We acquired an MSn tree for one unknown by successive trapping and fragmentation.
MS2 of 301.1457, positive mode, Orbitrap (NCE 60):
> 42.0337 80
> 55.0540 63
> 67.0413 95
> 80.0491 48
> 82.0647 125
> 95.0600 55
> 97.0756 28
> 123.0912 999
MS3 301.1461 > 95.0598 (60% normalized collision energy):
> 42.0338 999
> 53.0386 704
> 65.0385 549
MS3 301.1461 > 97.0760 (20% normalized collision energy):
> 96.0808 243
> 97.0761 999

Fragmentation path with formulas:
C16H18FN4O+ -(C11H11FN2O)-> C5H7N2+
C16H18FN4O+ -(C11H9FN2O)-> C5H9N2+
adduct: [M+H]+
formula: C16H17FN4O
smiles: Cc1cc(C)n(C(C)c2nc(-c3ccc(F)c(C)c3)no2)n1
